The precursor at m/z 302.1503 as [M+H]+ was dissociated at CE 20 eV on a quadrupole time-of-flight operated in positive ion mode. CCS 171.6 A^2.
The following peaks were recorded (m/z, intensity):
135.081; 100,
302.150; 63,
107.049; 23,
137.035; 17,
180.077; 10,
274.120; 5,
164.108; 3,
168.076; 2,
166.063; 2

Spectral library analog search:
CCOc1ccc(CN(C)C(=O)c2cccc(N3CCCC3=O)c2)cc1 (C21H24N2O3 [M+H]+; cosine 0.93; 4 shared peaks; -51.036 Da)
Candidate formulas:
C16H19N3O3 (+1.3 ppm), C14H21F2N3S (+2.0 ppm), C10H24ClN3O5 (+8.6 ppm); 31 CHNOPSFCl formulas within 10 ppm
Candidate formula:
C16H19N3O3
Mass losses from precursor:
C2H4 (ethylene) to 274.120
Do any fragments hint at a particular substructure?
107.049 = hydroxybenzyl
SMILES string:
CCOc1ccc(CN(C)C(=O)c2ccc(=O)n(C)n2)cc1
